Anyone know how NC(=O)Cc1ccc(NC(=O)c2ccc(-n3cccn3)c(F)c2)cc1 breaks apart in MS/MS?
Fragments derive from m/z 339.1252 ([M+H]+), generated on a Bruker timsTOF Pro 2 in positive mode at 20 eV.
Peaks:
m=189.047 h=31 / m=294.104 h=100 / m=322.098 h=39 / m=339.125 h=53
CCS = 170.3
